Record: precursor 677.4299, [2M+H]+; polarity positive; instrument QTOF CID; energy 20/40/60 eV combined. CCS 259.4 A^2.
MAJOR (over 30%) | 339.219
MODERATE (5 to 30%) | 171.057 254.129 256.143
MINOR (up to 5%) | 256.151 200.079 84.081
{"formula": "C20H26N4O", "precursor_ion": "C40H53N8O2+", "smiles": "C1CCCCN1C1CCN(C(=O)c2ccn(-c3ccccc3)n2)CC1", "name": "1'-(1-phenyl-1H-pyrazole-3-carbonyl)-1,4'-bipiperidine"}
